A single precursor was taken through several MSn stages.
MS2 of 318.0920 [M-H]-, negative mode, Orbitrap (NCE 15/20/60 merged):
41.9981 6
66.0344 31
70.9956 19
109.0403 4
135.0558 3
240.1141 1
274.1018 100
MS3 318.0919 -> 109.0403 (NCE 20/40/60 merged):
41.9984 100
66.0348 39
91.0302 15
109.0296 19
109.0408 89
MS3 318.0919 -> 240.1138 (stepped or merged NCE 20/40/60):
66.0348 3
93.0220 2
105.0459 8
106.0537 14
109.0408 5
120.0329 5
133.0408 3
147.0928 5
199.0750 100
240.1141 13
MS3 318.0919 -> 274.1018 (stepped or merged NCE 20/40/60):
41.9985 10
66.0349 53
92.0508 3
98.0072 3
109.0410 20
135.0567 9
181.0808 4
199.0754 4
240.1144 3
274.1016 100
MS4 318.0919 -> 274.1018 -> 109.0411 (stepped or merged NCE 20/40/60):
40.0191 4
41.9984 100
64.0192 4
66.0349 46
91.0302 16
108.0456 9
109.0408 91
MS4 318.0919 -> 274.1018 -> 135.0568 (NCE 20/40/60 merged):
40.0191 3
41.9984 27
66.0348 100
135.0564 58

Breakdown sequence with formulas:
C15H16N3O3S- -(C10H11NO2S)-> C5H5N2O-
C15H16N3O3S- -(CO2)-> C14H16N3OS- -(C9H11NS)-> C5H5N2O-
C15H16N3O3S- -(CO2)-> C14H16N3OS- -(C7H9NS)-> C7H7N2O-
FORMULA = C15H17N3O3S
SMILES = Cc1nc(C2CCN(C(=O)c3ccc[nH]3)CC2)sc1C(=O)O
